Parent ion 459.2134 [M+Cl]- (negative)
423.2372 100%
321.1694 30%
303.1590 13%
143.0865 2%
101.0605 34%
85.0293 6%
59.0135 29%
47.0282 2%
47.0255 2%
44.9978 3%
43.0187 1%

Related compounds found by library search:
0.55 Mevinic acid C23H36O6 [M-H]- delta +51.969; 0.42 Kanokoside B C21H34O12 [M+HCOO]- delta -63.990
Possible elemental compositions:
C19H32N6O5 (+1.4 ppm), C20H28N10O (-1.8 ppm), C20H39ClFN2O2P (+4.3 ppm), C18H36N2O9 (+4.5 ppm), C23H36O7 (-5.0 ppm); 36 CHNOPSFCl formulas within 5 ppm
Elemental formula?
C23H36O7
What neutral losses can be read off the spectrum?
ClH (hydrogen chloride) to 423.2372
Proposed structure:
CCC(C)C(=O)OC1CC(O)C=C2C=CC(C)C(CCC(O)CC(O)CC(=O)O)C21
Chemical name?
pravastatin
Which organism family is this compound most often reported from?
Trichocomaceae
Instrument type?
Orbitrap ID-X, MSn scans merged into one pseudo-MS2
Energy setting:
merged NCE 15/20/40/60
